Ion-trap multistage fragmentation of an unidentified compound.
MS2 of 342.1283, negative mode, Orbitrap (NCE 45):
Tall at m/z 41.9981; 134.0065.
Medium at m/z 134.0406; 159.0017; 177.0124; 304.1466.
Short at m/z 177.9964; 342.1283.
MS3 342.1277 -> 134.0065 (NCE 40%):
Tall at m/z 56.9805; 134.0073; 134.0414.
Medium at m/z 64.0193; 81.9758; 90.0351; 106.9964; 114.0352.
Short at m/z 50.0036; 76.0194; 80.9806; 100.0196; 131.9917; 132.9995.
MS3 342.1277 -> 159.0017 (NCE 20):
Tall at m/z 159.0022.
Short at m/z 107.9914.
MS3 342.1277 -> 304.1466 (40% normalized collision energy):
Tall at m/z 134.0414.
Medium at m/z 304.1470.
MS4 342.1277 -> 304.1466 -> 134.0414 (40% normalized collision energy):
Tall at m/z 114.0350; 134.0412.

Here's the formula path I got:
C18H20N3O2S- -(C11H16N2O2)-> C7H4NS-
C18H20N3O2S- -(C10H17NO2)-> C8H3N2S-
By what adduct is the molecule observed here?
[M-H]-
Q: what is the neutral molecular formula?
C18H21N3O2S
Annotation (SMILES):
O=C(NC1CC(=O)N(C2CCCCC2)C1)c1cnc2ccsc2c1
